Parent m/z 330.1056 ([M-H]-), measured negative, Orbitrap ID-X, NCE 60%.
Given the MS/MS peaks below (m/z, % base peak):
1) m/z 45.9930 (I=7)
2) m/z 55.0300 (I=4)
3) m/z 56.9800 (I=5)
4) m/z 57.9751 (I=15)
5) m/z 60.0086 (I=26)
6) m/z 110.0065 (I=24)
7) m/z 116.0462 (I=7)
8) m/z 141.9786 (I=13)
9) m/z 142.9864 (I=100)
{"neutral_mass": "331.1137", "precursor_ion": "C12H20N5O2S2-", "fragments": "142.9864 C5H5NS2-; 141.9786 C5H4NS2-; 116.0462 C3H6N3O2-; 110.0065 C5H4NS-; 56.9800 C2HS-; 55.0300 C2H3N2-; 45.9930 NO2-", "formula": "C12H21N5O2S2", "class": "Organoheterocyclic compounds > Azoles > Thiazoles", "smiles": "s1cc(CSCCNC(=C[N+](=O)[O-])NC)nc1CN(C)C", "name": "Axid Ar"}
